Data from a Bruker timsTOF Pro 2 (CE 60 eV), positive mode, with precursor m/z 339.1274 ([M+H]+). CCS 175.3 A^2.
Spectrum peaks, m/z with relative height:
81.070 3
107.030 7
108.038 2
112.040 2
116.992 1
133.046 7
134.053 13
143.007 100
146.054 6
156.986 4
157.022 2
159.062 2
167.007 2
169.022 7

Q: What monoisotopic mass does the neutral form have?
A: 338.1197
Q: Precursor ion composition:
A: C17H21ClFN2O2+
Q: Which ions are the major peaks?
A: 169.022 C9H7ClF+; 146.054 C10H7F+; 143.007 C7H5ClF+; 134.053 C9H7F+; 133.046 C9H6F+; 107.030 C7H4F+
Q: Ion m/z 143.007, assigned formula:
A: C7H5ClF+
Q: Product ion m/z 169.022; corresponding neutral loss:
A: C8H14N2O2
Q: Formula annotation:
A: C17H20ClFN2O2
Q: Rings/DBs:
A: 8
Q: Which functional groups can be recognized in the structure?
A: amide, benzene ring, aryl fluoride, aryl chloride
Q: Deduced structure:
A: C(N)(=O)C1(C(=O)NCC2(c3cccc(Cl)c3F)CCCC2)CC1
